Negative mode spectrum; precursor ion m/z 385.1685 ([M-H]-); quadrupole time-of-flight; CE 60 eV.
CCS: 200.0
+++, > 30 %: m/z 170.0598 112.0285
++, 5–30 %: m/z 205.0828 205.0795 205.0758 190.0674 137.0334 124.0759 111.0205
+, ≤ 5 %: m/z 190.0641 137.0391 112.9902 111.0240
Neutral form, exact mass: 386.1754. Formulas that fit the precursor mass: C20H23FN4O3 (+0.9 ppm), C17H28Cl2N6 (+1.4 ppm), C12H30N6O4S2 (-3.2 ppm); 89 CHNOPSFCl formulas within 10 ppm. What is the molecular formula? C20H23FN4O3. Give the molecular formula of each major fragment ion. 205.0795 C11H10FN2O-; 190.0674 C11H9FNO-; 170.0598 C11H8NO-; 124.0759 C7H10NO-; 111.0205 C4H3N2O2-. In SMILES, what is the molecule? COCc1cc(N2CCC(C3(C)NC(=O)NC3=O)CC2)c2cc(F)ccc2n1.
